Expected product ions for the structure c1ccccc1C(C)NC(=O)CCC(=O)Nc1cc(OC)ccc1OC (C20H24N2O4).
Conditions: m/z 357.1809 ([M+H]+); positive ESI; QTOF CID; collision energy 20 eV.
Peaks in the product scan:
s (over 30%): 100.0393	105.0697	204.1016. m (5 to 30%): 154.0865	236.0954. w (up to 5%): 237.0939.
